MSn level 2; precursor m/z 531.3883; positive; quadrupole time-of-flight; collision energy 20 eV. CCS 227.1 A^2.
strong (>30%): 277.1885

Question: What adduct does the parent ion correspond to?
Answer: [2M+Na]+
Question: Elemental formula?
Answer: C14H26N2O2
Question: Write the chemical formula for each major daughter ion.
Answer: 277.1885 C14H26N2NaO2+
Question: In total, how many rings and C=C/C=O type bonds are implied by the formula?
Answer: 3
